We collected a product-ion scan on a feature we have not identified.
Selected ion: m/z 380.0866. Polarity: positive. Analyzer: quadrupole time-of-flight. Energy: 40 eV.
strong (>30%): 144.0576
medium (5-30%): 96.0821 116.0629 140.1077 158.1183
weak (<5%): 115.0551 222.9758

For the [M+H]+ case the neutral comes to 380.0866 - 1.0073 = 379.0793 Da.
The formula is C18H22BrNO3 (+2.7 ppm, RDBE 8).
Fragment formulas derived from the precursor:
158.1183 C8H16NO2+, loss of C10H7BrO
144.0576 C10H8O+, loss of C8H15BrNO2
140.1077 C8H14NO+, loss of C10H9BrO2
116.0629 C9H8+, loss of C9H15BrNO3
96.0821 C6H10N+, loss of C12H13BrO3
Structure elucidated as O=C(O)CCC1CCCN(C(=O)C2CC2c2cccc(Br)c2)C1; its formula is C18H22BrNO3.
